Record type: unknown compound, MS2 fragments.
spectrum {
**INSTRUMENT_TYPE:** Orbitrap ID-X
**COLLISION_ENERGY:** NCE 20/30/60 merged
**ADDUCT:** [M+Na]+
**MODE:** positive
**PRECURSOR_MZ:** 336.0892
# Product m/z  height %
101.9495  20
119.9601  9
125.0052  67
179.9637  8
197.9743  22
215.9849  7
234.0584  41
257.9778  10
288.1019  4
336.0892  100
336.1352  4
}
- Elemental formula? C15H15N5OS
- Groups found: amide, thiophene, pyrazole
- Assigned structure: O=C(Cc1ccsc1)NCCn1ccc(-c2cnccn2)n1
